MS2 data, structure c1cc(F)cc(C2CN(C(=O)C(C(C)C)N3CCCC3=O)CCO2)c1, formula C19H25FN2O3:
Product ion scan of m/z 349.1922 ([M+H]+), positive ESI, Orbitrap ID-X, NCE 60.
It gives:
tall (>30%): 140.107
medium (5-30%): 98.060 86.060 72.080 69.033 55.054
